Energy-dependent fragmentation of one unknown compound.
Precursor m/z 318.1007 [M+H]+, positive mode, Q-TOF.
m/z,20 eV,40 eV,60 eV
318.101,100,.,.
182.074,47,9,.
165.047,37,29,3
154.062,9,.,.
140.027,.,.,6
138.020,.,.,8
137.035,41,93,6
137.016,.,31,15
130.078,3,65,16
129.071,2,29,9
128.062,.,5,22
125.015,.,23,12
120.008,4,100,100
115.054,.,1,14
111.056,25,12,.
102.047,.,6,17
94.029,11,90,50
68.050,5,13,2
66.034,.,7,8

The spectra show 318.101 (C16H17ClN3O2+) as the strongest signal at low energy, with 120.008 (C6H2NO2+) taking its place at high energy.
FORMULA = C16H16ClN3O2
SMILES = NC(=O)c1c[nH]c(C(=O)NCC2(c3cccc(Cl)c3)CC2)c1
